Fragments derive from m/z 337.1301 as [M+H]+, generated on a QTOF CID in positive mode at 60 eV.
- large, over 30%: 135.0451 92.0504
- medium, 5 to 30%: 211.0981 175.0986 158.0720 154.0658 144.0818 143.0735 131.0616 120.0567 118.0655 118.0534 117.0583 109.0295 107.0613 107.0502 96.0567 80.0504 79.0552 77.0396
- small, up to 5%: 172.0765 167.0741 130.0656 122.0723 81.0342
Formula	C18H16N4O3
Smiles	O=C(Nc1ccnn1Cc1ccccn1)C1COc2ccccc2O1
